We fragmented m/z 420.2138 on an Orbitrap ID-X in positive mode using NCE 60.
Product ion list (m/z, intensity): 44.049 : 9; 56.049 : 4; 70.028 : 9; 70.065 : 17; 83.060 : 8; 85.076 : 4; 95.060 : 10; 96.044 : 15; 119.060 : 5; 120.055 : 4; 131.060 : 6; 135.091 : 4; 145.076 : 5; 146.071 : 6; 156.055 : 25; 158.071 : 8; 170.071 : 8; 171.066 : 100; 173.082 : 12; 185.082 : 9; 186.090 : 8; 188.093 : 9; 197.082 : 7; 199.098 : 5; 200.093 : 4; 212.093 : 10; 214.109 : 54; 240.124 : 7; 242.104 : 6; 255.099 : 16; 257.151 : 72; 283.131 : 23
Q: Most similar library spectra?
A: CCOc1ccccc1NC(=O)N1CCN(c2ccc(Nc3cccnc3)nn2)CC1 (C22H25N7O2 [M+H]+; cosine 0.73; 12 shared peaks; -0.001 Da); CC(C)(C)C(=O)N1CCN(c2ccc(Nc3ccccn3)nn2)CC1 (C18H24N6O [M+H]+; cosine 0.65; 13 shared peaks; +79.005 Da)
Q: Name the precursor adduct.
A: [M+H]+
Q: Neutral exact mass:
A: 419.2070
Q: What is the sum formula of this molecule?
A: C22H25N7O2
Q: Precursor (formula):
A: C22H26N7O2+
Q: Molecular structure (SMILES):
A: COc1ccc(C)cc1NC(=O)N1CCN(c2ccc(Nc3ccccn3)nn2)CC1
